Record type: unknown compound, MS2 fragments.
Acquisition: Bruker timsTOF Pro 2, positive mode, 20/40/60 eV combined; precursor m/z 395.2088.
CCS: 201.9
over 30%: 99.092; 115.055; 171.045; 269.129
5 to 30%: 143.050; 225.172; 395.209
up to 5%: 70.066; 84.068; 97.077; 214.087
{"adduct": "[M+H]+", "formula": "C22H26N4O3", "smiles": "CC(C)(C)c1nc(CN2CCN(C(=O)c3cc4ccccc4cc3O)CC2)no1"}
